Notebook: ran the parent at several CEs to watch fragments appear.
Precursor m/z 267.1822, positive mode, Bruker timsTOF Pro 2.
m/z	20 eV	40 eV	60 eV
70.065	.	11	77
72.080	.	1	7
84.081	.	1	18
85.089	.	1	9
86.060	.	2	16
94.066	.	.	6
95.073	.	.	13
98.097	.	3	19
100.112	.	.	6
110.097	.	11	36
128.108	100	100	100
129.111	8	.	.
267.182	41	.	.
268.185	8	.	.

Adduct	[M+H]+
Formula	C13H22N4O2
Smiles	C(C(=O)Nc1cc(C)nn1C)N1CC(C)OCC1C
Name	N-(1,3-dimethyl-1H-pyrazol-5-yl)-2-(2,5-dimethylmorpholin-4-yl)acetamide
